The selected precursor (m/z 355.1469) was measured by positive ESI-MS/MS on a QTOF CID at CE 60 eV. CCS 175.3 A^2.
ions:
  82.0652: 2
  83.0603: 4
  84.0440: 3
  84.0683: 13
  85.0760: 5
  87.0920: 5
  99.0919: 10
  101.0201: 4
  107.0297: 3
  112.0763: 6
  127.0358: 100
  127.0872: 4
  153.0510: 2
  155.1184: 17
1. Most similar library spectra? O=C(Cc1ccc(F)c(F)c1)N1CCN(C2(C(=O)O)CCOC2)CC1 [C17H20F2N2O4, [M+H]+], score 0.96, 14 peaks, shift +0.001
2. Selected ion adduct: [M+H]+
3. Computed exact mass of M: 354.1391
4. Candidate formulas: C17H20F2N2O4 (+1.4 ppm), C15H22F4N2OS (+2.1 ppm), C15H25F3N2S2 (-4.2 ppm), C12H27ClN6S2 (-8.7 ppm), C16H28Cl2O4 (+8.9 ppm); 77 CHNOPSFCl formulas within 10 ppm
5. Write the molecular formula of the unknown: C17H20F2N2O4
6. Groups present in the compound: carboxylic acid; amide; tertiary amine; benzene ring; piperazine; aryl fluoride
7. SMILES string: O=C(Cc1cc(F)ccc1F)N1CCN(C2(C(=O)O)CCOC2)CC1
